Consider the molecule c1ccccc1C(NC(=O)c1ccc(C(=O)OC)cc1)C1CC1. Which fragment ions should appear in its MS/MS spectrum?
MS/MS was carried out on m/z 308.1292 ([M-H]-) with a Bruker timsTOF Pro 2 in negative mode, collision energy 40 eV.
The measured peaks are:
76.0328=0.264 = C6H4-, 120.0221=0.690 = C7H4O2-, 135.0455=1.000 = C8H7O2-, 172.0775=0.026 = C11H10NO-
CCS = 182.1
